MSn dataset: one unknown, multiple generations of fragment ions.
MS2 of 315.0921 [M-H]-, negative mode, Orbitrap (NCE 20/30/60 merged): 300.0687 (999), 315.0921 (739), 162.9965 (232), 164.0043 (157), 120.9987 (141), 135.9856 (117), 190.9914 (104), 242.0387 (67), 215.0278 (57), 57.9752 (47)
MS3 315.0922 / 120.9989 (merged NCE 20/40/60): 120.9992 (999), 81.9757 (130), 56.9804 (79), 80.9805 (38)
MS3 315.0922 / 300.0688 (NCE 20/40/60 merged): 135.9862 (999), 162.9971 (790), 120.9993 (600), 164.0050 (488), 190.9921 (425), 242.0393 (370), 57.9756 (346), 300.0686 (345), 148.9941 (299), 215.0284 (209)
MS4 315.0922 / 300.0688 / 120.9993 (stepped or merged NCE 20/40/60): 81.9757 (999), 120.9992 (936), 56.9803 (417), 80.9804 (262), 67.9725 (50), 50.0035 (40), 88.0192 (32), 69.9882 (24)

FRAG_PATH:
C15H15N4O2S-, minus C9H12N3O2 gives C6H3NS-
C15H15N4O2S-, minus CH3 gives C14H12N4O2S-, minus C8H9N3O2 gives C6H3NS-
Q: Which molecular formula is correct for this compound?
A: C15H16N4O2S
Q: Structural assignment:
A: CCn1nc(C)cc1C(=O)Nc1nc2ccc(OC)cc2s1
